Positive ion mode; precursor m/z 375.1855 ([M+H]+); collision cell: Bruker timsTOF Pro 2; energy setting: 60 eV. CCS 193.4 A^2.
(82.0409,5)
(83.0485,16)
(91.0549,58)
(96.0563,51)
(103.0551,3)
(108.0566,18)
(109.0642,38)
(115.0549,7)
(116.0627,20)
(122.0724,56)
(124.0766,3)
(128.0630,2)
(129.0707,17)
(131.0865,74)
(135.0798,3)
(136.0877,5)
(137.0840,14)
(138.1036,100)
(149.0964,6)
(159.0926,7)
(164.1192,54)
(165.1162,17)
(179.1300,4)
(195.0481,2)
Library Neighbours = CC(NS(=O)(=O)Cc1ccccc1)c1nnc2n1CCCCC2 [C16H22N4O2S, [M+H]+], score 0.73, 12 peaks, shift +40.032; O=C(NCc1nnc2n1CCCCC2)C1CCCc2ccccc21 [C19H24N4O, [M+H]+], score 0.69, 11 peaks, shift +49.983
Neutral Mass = 374.1776
Candidate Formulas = C19H26N4O2S (+1.5 ppm), C16H33ClFO4P (-1.8 ppm), C15H28F2O8 (+8.0 ppm), C15H27F4N2O2P (+9.6 ppm); 78 CHNOPSFCl formulas within 10 ppm
Formula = C19H26N4O2S
Fragments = 164.1192 C9H14N3+; 138.1036 C7H12N3+; 131.0865 C10H11+; 122.0724 C6H8N3+; 116.0627 C9H8+; 108.0566 C5H6N3+; 96.0563 C4H6N3+; 91.0549 C7H7+
Diagnostic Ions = 91.0549 = benzyl/tropylium
Smiles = CC(NS(=O)(=O)c1ccc2c(c1)CCCC2)c1nnc2n1CCCCC2
Name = N-[(1R)-1-{5H,6H,7H,8H,9H-[1,2,4]triazolo[4,3-a]azepin-3-yl}ethyl]-5,6,7,8-tetrahydronaphthalene-2-sulfonamide
